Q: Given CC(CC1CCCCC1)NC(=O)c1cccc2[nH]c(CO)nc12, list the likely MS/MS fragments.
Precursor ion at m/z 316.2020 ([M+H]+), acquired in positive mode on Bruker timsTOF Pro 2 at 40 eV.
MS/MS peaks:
(193.0621, 4)
(175.0510, 99)
(174.0672, 4)
(157.0405, 100)
(156.0565, 12)
(129.0455, 6)
(102.0345, 3)
CCS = 187.7
